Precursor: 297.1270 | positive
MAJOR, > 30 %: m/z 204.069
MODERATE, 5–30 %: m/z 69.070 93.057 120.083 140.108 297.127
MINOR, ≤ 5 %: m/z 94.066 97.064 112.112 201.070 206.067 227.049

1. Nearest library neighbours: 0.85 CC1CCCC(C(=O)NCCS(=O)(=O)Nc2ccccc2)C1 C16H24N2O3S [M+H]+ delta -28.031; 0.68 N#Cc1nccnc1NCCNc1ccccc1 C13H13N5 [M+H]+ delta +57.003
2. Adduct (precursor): [M+H]+
3. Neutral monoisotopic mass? 296.1195
4. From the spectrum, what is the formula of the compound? C14H20N2O3S
5. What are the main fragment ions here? 204.069 C8H14NO3S+, 140.108 C8H14NO+, 93.057 C6H7N+
6. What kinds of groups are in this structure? amide, aniline nitrogen, sulfonamide, benzene ring
7. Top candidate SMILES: CC(C(=O)NCCS(=O)(=O)Nc1ccccc1)C1CC1
8. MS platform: Bruker timsTOF Pro 2
9. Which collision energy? 20 eV
10. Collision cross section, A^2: 167.9
